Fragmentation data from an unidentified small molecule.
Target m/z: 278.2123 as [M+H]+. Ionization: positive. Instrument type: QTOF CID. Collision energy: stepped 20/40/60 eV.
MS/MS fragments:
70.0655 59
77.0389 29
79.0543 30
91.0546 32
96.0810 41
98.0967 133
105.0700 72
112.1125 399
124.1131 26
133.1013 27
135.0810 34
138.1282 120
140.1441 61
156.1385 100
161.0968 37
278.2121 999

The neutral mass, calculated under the [M+H]+ assumption, is 278.2123 - 1.0073 = 277.2050 Da.
Searched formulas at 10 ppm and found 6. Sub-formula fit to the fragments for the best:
C10H27N7S +0.6 ppm, 70%
C14H28FNO3 -1.1 ppm, 63%
C17H27NO2 +3.0 ppm, 100%
C10H24FN7O +8.6 ppm, 81%
C14H31NO2S -9.1 ppm, 63%
Formula C17H27NO2 matches the most product ion signal (+3.0 ppm, 5 rings plus double bonds).
Key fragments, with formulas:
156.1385 C9H18NO+, loss of C8H10O
138.1282 C9H16N+, loss of C8H12O2
112.1125 C7H14N+, loss of C10H14O2
105.0700 C8H9+, loss of C9H19NO2
98.0967 C6H12N+, loss of C11H16O2
Q: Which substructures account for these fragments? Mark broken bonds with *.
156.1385 *CC(O)CN1CCC(C)CC1
138.1282 *CC(*)CN1CCC(C)CC1
112.1125 *CN1CCC(C)CC1
105.0700 *c1ccc(C)c(C)c1
Identified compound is 1-(3,4-dimethylphenoxy)-3-(4-methylpiperidin-1-yl)propan-2-ol; C17H27NO2; Cc1ccc(OCC(O)CN2CCC(C)CC2)cc1C
